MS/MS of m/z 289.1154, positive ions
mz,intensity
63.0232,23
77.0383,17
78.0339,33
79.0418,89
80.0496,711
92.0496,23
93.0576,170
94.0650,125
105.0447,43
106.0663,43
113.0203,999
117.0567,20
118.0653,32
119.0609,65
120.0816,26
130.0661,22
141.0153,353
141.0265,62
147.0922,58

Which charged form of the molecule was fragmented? [M+H]+
What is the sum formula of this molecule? C16H14F2N2O
Give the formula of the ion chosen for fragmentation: C16H15F2N2O+
Assign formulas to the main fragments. 141.0153 C7H3F2O+; 113.0203 C6H3F2+; 80.0496 C5H6N+
Which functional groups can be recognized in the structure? amide, benzene ring, pyridine, pyrrolidine, aryl fluoride
Inferred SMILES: O=C(c1cc(F)cc(F)c1)N1CCCC1c1ccncc1
Instrument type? Bruker timsTOF Pro 2
Energy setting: 60 eV
Collision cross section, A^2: 170.4
